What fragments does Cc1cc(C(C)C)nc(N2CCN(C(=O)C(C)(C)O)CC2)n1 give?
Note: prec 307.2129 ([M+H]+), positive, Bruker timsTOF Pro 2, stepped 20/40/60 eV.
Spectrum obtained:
# +++ (>30%)
178.135 [C10H16N3+] 221.176 [C12H21N4+] 307.213 [C16H27N4O2+]
# ++ (5-30%)
135.080 148.088 [C8H10N3+] 152.119 [C8H14N3+] 162.103 [C9H12N3+] 163.111 204.150 [C12H18N3+] 219.161 [C12H19N4+] 289.202 [C16H25N4O+]
# + (<5%)
137.095 188.119 [C11H14N3+] 189.126 249.171 [C13H21N4O+] 261.208 [C15H25N4+]
